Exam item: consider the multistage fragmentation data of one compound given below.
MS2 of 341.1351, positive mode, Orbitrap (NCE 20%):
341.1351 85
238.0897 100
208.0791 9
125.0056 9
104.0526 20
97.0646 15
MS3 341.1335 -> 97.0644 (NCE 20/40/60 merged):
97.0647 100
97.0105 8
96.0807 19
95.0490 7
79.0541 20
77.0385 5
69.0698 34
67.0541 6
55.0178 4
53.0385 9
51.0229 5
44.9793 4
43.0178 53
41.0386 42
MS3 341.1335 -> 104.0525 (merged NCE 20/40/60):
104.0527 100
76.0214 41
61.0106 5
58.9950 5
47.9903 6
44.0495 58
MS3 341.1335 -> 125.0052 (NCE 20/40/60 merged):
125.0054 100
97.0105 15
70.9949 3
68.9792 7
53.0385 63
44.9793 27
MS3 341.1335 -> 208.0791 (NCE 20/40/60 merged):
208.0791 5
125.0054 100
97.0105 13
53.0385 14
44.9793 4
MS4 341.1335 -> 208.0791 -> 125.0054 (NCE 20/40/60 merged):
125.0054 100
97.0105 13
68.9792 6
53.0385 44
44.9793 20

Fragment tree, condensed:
C16H25N2O2S2+ -(C10H16N2OS2)-> C6H9O+
C16H25N2O2S2+ -(C12H15NO2S)-> C4H10NS+
C16H25N2O2S2+ -(C10H20N2OS)-> C6H5OS+
C16H25N2O2S2+ -(C5H11NOS)-> C11H14NOS+ -(C5H9N)-> C6H5OS+
adduct	[M+H]+
formula	C16H24N2O2S2
smiles	S1CCN(C2(CNC(=O)c3cc(C)cs3)CCOCC2)CC1
